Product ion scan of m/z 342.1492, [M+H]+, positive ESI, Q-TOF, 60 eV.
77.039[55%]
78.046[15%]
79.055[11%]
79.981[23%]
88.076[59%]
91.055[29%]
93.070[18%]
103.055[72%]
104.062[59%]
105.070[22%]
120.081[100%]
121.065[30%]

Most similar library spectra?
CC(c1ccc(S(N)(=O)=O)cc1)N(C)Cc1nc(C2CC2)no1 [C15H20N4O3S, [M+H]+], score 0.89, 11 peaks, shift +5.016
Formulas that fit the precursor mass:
C16H19N7S (-1.0 ppm), C14H28ClNO4S (-2.4 ppm), C15H23N3O4S (+2.9 ppm), C14H25ClFNO5 (+4.1 ppm), C13H25FNO6P (+4.6 ppm); 54 CHNOPSFCl formulas within 10 ppm
MolecularFormula:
C15H23N3O4S
Ion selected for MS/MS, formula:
C15H24N3O4S+
Any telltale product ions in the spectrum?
91.055 = benzyl/tropylium, 77.039 = phenyl
RDBE:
6
Canonical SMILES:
O1CCN(C(=O)CN(C)C(C)c2ccc(S(N)(=O)=O)cc2)CC1
